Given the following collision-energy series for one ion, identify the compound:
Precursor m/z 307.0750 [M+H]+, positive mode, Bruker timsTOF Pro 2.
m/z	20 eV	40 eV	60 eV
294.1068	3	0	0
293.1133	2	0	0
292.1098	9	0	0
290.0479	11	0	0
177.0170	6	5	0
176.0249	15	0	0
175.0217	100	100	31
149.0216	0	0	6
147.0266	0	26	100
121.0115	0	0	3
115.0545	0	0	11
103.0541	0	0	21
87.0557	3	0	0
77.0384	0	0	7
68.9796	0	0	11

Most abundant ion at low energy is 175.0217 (C10H7OS+); at high energy it is 147.0266 (C9H7S+).
{"fragments": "290.0479 C14H12NO4S+, 175.0217 C10H7OS+, 147.0266 C9H7S+", "formula": "C14H14N2O4S", "smiles": "Cc1c(C(=O)NC(CC(N)=O)C(=O)O)sc2ccccc12"}
